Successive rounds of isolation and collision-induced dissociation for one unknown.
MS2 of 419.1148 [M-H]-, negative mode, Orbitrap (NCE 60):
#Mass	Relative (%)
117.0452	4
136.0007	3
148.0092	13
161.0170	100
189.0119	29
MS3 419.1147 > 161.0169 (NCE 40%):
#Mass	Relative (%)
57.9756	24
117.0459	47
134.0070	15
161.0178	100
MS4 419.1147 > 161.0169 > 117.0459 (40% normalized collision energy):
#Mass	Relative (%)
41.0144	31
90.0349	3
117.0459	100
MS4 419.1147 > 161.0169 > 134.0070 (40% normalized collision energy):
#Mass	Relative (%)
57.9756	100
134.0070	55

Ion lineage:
C20H18F3N4OS- -(C12H13F3N2O)-> C8H5N2S- -(CS)-> C7H5N2-
C20H18F3N4OS- -(C12H13F3N2O)-> C8H5N2S- -(CHN)-> C7H4NS-
Give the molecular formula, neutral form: C20H19F3N4OS. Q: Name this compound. 2-[(2-oxo-2-{4-[3-(trifluoromethyl)phenyl]-1-piperazinyl}ethyl)sulfanyl]-1H-benzimidazole. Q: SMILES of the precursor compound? O=C(CSc1nc2ccccc2[nH]1)N1CCN(c2cccc(C(F)(F)F)c2)CC1.
